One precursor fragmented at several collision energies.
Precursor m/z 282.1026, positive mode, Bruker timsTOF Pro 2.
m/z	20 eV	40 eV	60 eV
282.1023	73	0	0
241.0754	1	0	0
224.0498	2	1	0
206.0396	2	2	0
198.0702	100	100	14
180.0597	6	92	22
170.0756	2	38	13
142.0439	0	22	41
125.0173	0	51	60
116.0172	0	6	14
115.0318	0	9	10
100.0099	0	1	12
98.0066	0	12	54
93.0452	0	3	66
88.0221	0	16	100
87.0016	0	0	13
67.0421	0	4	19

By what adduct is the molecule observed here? [M+H]+. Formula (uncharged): C11H15N5O2S. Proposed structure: CCc1nsc(N2CC(O)CC2c2nc(C)no2)n1.
